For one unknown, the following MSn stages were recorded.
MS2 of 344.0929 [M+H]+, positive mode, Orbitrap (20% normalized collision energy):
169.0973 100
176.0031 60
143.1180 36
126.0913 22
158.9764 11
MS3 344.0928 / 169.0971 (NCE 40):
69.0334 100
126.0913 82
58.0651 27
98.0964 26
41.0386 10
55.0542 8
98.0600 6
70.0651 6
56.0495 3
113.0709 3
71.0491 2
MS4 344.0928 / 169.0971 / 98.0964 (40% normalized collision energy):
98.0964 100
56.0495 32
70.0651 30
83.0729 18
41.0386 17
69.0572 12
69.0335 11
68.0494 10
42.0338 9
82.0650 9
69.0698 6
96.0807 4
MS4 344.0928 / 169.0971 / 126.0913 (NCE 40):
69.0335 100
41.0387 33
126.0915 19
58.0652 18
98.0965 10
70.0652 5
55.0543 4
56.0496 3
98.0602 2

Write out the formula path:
C15H20Cl2N3O2+, minus C7H7Cl2N gives C8H13N2O2+, minus C2HNO2 gives C6H12N+
C15H20Cl2N3O2+, minus C7H7Cl2N gives C8H13N2O2+, minus CHNO gives C7H12NO+
Question: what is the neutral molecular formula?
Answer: C15H19Cl2N3O2
Question: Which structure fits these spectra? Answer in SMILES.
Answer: C(NC(=O)NC(C)CN1CCCC1=O)c1cccc(Cl)c1Cl
